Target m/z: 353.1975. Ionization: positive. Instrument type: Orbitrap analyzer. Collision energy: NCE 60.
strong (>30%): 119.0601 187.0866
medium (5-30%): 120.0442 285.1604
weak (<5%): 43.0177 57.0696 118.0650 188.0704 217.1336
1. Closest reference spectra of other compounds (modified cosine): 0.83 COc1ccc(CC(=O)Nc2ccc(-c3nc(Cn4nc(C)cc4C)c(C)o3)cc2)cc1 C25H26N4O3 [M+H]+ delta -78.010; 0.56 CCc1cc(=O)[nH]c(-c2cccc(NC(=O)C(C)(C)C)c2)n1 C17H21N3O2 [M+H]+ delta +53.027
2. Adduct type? [M+H]+
3. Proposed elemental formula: C20H24N4O2
4. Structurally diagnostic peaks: 57.0696 = butyl cation
5. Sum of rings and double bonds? 11
6. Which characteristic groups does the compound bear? amide; benzene ring; pyrazole
7. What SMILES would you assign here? Cc1oc(-c2ccc(NC(=O)CC(C)(C)C)cc2)nc1Cn1cccn1
8. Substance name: 3,3-DIMETHYL-N-(4-{5-METHYL-4-[(1H-PYRAZOL-1-YL)METHYL]-1,3-OXAZOL-2-YL}PHENYL)BUTANAMIDE
